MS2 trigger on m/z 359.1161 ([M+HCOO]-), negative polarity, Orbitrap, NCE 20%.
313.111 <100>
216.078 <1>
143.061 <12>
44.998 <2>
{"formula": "C16H15FN4O2", "precursor_ion": "C17H16FN4O4-", "smiles": "O=C(NCc1cncc(N2CCCC2=O)c1)c1cncc(F)c1"}
